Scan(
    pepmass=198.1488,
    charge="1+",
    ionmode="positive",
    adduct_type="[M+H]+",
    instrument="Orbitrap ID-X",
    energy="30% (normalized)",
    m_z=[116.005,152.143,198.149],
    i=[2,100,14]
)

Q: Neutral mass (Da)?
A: 197.1416
Q: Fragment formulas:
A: 152.143 C10H18N+
Q: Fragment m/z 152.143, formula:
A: C10H18N+
Q: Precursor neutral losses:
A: CH2O2 (formic acid (or H2O + CO)) to 152.143
Q: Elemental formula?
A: C11H19NO2
Q: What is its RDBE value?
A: 3
Q: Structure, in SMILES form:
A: O=C(O)C1CC(C2CCCCC2)CN1
Q: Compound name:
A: trans-4-Cyclohexyl-L-proline
